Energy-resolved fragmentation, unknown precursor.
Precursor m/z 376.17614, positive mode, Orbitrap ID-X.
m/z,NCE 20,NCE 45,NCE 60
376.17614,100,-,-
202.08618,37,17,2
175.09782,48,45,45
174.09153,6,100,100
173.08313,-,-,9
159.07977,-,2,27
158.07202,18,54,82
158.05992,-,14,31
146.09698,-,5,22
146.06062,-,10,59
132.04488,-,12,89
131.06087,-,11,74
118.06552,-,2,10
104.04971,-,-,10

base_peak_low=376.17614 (C21H22N5O2+); base_peak_high=174.09153 (C11H12NO+)
{"adduct": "[M+H]+", "formula": "C21H21N5O2", "smiles": "O=C(CCC1Cc2ccccc2NC1=O)NCc1ccc(-n2ccnc2)nc1"}
